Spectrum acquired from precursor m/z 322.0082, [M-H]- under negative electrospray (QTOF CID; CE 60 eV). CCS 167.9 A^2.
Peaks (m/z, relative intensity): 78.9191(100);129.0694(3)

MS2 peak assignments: 78.9191 Br-. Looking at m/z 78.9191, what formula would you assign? Br-. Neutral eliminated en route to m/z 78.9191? C14H13NO3. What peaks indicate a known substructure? 78.9191 = bromide. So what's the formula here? C14H14BrNO3. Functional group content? amide, methoxy, benzene ring, furan, aryl bromide. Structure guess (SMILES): COC(CNC(=O)c1coc(Br)c1)c1ccccc1.
